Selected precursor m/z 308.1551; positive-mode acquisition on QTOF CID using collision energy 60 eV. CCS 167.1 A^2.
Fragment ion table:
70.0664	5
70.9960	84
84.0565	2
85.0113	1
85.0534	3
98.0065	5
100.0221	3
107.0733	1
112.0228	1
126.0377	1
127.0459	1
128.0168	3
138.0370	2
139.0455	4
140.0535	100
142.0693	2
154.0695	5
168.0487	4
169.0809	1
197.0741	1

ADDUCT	[M+H]+
FORMULA	C14H21N5OS
SMILES	CC(C)c1nc(CN2CCOCC2c2ncnn2C)cs1
NAME	3-(1-methyl-1H-1,2,4-triazol-5-yl)-4-{[2-(propan-2-yl)-1,3-thiazol-4-yl]methyl}morpholine
